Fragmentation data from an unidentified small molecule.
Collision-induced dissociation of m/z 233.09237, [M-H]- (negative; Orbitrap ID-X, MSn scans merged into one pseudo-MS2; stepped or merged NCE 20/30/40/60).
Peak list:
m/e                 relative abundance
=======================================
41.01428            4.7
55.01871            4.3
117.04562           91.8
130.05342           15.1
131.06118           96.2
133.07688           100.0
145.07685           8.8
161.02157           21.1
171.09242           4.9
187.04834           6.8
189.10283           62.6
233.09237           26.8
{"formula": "C12H14N2O3", "groups": "carboxylic acid; lactam; aniline nitrogen; benzene ring", "smiles": "c12cc(C(=O)O)ccc1NC(C)C(C)C(=O)N2"}
